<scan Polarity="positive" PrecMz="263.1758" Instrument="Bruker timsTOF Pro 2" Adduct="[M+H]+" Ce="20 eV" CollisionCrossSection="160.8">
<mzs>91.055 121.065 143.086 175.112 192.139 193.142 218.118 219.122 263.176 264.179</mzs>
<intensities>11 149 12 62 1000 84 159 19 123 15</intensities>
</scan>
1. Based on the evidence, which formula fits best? C15H22N2O2
2. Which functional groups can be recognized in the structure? methoxy, urea, benzene ring, pyrrolidine
3. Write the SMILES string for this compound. CCNC(=O)N1CCCC1Cc1ccccc1OC
4. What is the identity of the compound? N-ethyl-2-[(2-methoxyphenyl)methyl]pyrrolidine-1-carboxamide
